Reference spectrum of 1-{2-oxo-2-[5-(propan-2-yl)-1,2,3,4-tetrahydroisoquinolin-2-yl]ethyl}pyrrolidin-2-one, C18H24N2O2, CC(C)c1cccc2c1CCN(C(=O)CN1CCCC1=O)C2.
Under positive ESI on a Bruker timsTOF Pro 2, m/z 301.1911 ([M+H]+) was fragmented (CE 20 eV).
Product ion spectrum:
strong (>30%): 98.061 126.056 176.144
medium (5-30%): 301.192
Ion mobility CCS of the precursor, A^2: 178.7
